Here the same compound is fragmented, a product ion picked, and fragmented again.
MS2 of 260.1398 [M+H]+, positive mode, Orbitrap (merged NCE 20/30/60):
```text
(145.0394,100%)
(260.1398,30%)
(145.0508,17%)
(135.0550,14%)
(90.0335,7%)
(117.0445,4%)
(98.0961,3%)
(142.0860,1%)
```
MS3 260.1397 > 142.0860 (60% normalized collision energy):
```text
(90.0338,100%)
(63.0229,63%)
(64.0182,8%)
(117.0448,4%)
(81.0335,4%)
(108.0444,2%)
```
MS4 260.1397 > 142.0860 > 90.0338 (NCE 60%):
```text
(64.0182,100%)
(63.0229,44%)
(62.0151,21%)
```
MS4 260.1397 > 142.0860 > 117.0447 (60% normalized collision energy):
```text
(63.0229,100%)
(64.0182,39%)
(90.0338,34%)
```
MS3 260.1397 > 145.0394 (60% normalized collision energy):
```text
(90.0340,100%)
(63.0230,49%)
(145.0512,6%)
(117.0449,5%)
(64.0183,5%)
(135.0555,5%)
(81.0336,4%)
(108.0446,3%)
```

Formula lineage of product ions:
C14H18N3O2+ -(C7H6N2)-> C7H12NO2+ -(CH8O2)-> C6H4N+
C14H18N3O2+ -(C6H13NO)-> C8H5N2O+
Q: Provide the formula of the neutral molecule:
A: C14H17N3O2
Q: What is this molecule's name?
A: methanone,[4-(hydroxymethyl)-1-piperidinyl]-1h-indazol-5-yl-
Q: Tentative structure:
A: O=C(c1ccc2[nH]ncc2c1)N1CCC(CO)CC1
